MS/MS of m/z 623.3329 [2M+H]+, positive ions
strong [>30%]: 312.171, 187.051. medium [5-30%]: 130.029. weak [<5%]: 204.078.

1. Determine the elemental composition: C18H21N3O2
2. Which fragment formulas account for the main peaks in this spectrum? 312.171 C18H22N3O2+; 187.051 C10H7N2O2+; 130.029 C8H4NO+
3. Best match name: 2-(3-methyl-1,2,4-oxadiazol-5-yl)-N-{spiro[2.5]octan-1-yl}benzamide
4. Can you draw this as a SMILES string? O=C(NC1CC12CCCCC2)c1ccccc1-c1nc(C)no1
5. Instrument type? Bruker timsTOF Pro 2
6. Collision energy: 20/40/60 eV combined
7. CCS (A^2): 242.3
